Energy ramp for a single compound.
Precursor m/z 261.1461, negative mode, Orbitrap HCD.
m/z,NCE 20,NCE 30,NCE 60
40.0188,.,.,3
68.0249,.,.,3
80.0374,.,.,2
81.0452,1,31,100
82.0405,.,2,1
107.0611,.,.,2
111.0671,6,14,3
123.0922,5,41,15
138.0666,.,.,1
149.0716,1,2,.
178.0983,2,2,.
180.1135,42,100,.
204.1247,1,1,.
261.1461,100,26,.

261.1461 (C12H17N6O-) dominates at low energy and 81.0452 (C4H5N2-) at high energy.
Adduct: [M-H]-
Formula: C12H18N6O
Smiles: Cc1c(C(=O)N(C)Cc2ncn[nH]2)cnn1C(C)C
